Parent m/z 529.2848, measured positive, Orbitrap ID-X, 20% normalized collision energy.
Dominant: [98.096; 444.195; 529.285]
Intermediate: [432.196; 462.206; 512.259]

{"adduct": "[M+H]+", "formula": "C29H33FN8O", "fragments": "512.259 C29H31FN7O+, 444.195 C24H23FN7O+, 432.196 C23H23FN7O+, 98.096 C6H12N+", "smiles": "NC1CCC(Nc2nc(Nc3ccc(C(=O)N4CCCCC4)cc3)c3ncn(-c4cccc(F)c4)c3n2)CC1", "name": "Purfalcamine"}
